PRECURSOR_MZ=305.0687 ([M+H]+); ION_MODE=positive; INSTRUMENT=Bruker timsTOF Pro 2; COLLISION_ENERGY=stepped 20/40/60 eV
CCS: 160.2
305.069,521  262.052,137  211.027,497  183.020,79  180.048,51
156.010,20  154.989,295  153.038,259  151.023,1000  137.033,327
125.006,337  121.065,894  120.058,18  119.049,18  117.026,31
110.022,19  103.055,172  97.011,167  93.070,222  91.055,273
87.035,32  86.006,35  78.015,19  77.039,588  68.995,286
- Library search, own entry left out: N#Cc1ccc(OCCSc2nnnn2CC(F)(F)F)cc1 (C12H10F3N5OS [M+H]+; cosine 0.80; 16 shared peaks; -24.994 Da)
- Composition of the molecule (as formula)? C11H11F3N4OS
- PRECURSOR_FORMULA: C11H12F3N4OS+
- Inferred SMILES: FC(F)(F)Cn1nnnc1SCCOc1ccccc1
- Which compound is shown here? 5-[(2-phenoxyethyl)sulfanyl]-1-(2,2,2-trifluoroethyl)-1H-1,2,3,4-tetrazole
